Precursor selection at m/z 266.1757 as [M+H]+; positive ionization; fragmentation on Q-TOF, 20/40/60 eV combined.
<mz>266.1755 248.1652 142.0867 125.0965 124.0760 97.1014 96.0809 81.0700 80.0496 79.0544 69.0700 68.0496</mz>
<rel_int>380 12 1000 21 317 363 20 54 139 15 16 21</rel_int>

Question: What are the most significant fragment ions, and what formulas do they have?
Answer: 142.0867 C7H12NO2+, 124.0760 C7H10NO+, 97.1014 C7H13+, 81.0700 C6H9+, 80.0496 C5H6N+
Question: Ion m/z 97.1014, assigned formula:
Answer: C7H13+
Question: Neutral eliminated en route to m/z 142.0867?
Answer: C8H12O
Question: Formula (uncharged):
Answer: C15H23NO3
Question: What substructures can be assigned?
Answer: carboxylic acid, amide, pyrrolidine
Question: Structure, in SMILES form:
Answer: O=C(O)C1CC2CCC1N2C(=O)C1CCCCCC1
